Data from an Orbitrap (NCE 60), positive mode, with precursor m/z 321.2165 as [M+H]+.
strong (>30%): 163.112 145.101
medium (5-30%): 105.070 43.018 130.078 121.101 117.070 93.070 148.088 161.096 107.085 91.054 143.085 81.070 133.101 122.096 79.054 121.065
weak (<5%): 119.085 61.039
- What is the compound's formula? C18H28N2O3
- Top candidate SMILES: Cc1cc2c(o1)CC(C)(C)CC2NC(=O)NC1CCC(O)CC1
